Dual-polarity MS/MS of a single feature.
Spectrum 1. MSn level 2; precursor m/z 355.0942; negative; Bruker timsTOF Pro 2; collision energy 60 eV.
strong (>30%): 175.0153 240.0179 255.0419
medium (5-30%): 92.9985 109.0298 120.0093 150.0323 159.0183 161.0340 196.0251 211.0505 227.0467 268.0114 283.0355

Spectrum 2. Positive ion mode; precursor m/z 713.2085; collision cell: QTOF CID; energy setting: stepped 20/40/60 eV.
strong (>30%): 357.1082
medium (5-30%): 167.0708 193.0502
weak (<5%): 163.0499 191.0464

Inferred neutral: 356.1015 from 355.0942 as [M-H]-; 356.1006 from 713.2085 as [2M+H]+
{"formula": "C18H16N2O6", "fragments": "from the [M-H]- precursor, 283.0355 C14H7N2O5-; 175.0153 C8H3N2O3-; 161.0340 C8H5N2O2-; 150.0323 C8H6O3-; 109.0298 C6H5O2-", "smiles": "COc1cc(C(=O)Nc2ccc3c(c2)oc(=O)n3C)cc2c1OCCO2"}
